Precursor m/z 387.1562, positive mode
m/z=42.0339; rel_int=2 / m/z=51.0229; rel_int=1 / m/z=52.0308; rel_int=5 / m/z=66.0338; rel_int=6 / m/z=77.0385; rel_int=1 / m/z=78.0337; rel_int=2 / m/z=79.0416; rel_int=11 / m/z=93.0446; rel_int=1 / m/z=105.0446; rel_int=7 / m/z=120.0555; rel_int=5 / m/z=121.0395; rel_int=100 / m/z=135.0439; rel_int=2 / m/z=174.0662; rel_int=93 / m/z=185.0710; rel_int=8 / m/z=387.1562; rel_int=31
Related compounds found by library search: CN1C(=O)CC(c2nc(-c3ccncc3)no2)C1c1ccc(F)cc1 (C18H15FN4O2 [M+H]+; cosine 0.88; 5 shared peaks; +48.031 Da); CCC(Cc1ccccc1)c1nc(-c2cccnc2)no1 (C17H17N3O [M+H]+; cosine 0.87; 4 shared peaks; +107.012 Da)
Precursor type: [M+H]+
Formula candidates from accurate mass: C21H18N6O2 (-0.5 ppm), C15H25F3N2O4S (+0.5 ppm), C16H28ClFO7 (-4.8 ppm); 60 CHNOPSFCl formulas within 5 ppm
Neutral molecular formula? C21H18N6O2
Major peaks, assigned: 174.0662 C9H8N3O+; 121.0395 C6H5N2O+; 79.0416 C5H5N+
Give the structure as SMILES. Cc1c(C(=O)N2CC(c3nc(-c4ccncc4)no3)C2)cnn1-c1ccccc1
Which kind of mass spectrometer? Orbitrap ID-X, MSn scans merged into one pseudo-MS2
Collision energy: stepped or merged NCE 20/40/45/60
